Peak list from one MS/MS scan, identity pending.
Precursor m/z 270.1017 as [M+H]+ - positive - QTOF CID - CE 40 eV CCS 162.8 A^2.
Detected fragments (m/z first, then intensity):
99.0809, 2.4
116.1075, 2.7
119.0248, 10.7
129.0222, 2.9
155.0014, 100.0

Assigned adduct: [M+H]+. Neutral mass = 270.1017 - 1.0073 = 269.0944 Da.
10 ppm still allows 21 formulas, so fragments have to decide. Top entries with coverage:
C10H15N5O2S -0.8 ppm, 100%
C7H13F2N5O4 +3.2 ppm, 100%
C12H16ClN3O2 +4.9 ppm, 100%
C11H16N3O3P +5.6 ppm, 100%
C10H12FN5O3 +7.5 ppm, 100%
Although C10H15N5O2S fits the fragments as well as C12H16ClN3O2 does, the formula is C12H16ClN3O2 (+4.9 ppm, RDBE 6).
Taking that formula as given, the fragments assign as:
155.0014 C6H4ClN2O+, loss of C6H13NO
119.0248 C6H3N2O+, loss of C6H14ClNO
Match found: C12H16ClN3O2 / C1CCC(C)(CO)N1C(=O)Nc1cncc(Cl)c1
